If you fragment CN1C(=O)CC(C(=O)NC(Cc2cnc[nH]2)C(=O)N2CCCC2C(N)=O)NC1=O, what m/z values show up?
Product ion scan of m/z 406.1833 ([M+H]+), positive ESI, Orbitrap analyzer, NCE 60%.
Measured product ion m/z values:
70.0649|0.49 C4H8N+
83.0602|0.07 C4H7N2+
110.0711|1.00 C5H8N3+
115.0864|0.11 C5H11N2O+
136.0504|0.04 C6H6N3O+
190.0612|0.07 C9H8N3O2+
233.0676|0.05 C10H9N4O3+
264.1097|0.08 C11H14N5O3+
